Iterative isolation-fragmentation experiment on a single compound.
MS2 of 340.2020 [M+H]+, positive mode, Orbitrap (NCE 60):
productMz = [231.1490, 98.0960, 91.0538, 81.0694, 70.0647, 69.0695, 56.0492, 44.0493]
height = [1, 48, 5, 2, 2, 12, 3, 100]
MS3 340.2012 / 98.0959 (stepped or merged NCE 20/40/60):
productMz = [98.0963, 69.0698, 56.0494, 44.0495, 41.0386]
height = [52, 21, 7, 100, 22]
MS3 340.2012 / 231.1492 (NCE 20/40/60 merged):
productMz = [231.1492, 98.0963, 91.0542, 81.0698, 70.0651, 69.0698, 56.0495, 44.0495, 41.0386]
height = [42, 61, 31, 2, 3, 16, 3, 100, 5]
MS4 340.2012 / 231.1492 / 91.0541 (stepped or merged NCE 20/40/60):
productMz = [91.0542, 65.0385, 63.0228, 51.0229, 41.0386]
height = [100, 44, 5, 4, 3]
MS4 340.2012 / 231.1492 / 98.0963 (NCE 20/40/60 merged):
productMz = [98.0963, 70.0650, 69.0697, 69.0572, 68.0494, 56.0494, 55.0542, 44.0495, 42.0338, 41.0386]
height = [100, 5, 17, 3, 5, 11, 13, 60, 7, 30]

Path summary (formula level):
C20H26N3O2+, minus C14H14N2O2 gives C6H12N+
C20H26N3O2+, minus C6H7NO gives C14H19N2O+, minus C7H12N2O gives C7H7+
C20H26N3O2+, minus C6H7NO gives C14H19N2O+, minus C8H7NO gives C6H12N+
- Determine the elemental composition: C20H25N3O2
- Structure, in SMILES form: c1ccc(CNC(=O)N2CCCC(COc3cccc(C)n3)C2)cc1
